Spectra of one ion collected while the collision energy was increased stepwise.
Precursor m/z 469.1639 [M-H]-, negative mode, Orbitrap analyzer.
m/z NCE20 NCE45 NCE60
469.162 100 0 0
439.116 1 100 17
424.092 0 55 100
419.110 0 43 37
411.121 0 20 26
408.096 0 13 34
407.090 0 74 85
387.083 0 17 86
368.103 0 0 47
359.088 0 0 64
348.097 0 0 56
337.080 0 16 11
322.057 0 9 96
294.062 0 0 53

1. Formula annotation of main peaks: 439.116 C20H16FN6O5-; 419.110 C20H15N6O5-; 359.088 C18H11N6O3-
2. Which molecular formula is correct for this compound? C22H23FN6O5
3. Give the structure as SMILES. COc1cc(Nc2ncc(F)c(Nc3ccc4c(n3)NC(=O)C(C)(C)O4)n2)cc(OC)c1OC
